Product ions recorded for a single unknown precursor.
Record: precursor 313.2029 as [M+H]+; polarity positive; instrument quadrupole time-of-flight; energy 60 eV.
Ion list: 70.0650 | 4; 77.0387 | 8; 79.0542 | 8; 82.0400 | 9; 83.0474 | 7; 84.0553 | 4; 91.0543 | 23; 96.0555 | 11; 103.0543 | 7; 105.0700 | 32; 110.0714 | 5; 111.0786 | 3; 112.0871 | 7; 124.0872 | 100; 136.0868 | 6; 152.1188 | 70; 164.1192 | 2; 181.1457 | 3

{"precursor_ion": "C18H25N4O+", "fragments": "152.1188 C8H14N3+; 124.0872 C6H10N3+; 105.0700 C8H9+; 96.0555 C4H6N3+; 91.0543 C7H7+; 82.0400 C3H4N3+; 79.0542 C6H7+; 77.0387 C6H5+", "diagnostic_ions": "91.0543 = benzyl/tropylium, 77.0387 = phenyl", "formula": "C18H24N4O", "rdbe": "9", "groups": "amide, benzene ring, piperidine", "name": "1-[3-(4-ethyl-4H-1,2,4-triazol-3-yl)piperidin-1-yl]-3-phenylpropan-1-one", "smiles": "CCn1cnnc1C1CCCN(C(=O)CCc2ccccc2)C1"}
